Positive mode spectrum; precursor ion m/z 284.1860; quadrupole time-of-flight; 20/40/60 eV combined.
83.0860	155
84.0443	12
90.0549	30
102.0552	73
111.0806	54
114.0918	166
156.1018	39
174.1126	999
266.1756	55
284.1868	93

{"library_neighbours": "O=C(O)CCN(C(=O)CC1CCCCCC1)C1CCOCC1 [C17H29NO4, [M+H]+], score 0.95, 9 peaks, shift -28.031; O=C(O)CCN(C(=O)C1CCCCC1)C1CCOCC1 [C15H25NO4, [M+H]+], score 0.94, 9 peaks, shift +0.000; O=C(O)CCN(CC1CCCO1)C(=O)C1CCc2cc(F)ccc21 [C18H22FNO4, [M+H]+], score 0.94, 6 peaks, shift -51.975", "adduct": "[M+H]+", "neutral_mass": "283.1784", "formula": "C15H25NO4", "groups": "carboxylic acid, amide", "smiles": "O=C(O)CCN(C(=O)CC1CCCC1)C1CCOCC1"}
